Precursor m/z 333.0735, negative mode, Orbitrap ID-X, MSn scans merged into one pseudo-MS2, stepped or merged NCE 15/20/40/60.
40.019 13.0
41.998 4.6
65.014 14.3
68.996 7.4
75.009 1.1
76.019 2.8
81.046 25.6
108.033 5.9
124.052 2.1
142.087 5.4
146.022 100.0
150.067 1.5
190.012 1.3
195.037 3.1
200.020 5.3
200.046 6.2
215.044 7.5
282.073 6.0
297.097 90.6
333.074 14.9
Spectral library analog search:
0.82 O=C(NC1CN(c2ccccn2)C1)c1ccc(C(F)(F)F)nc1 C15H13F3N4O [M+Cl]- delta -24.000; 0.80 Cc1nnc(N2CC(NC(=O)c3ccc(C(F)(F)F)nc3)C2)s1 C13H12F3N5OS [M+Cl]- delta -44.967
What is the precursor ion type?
[M+Cl]-
Neutral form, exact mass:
298.1041
Candidate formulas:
C13H13F3N4O (-0.2 ppm), C15H19FO3S (+0.7 ppm), C14H18O7 (-3.9 ppm), C9H20FN4O2PS (+4.1 ppm), C18H18O2S (+4.5 ppm); 20 CHNOPSFCl formulas within 5 ppm
Anyone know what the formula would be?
C13H13F3N4O
What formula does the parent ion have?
C13H13ClF3N4O-
Exercise: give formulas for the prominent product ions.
297.097 C13H12F3N4O-; 146.022 C6H3F3N-; 81.046 C4H5N2-; 65.014 C3HN2-; 40.019 C2H2N-
Which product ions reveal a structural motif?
41.998 = cyanate
What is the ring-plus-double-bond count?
8
Structure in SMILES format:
Cc1cc(C(=O)NC(C)c2ccc(C(F)(F)F)nc2)n[nH]1
